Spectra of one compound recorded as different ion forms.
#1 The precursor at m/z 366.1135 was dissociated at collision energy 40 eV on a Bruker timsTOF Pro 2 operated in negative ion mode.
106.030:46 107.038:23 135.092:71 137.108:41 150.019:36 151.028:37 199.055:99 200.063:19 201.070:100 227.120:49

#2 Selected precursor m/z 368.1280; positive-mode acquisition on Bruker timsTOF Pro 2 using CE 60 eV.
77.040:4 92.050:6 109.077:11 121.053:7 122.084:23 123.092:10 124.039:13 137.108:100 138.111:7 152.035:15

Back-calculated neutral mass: 367.1208 from 366.1135 as [M-H]-, 367.1207 from 368.1280 as [M+H]+.
formula	C16H21N3O5S
fragments	from the [M+H]+ precursor, 152.035 C7H6NO3+, 137.108 C8H13N2+, 124.039 C6H6NO2+, 122.084 C7H10N2+, 109.077 C6H9N2+
smiles	CCc1nn(C)c(CC)c1S(=O)(=O)Nc1cc(C(=O)O)ccc1OC
